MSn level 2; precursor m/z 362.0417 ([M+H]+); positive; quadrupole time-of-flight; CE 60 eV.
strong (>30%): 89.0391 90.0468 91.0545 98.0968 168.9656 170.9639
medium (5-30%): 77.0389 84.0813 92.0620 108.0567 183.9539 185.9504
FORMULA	C14H20BrNO3S
SMILES	N1(S(=O)(=O)c2cc(Br)c(C)cc2OC)CCC(C)CC1
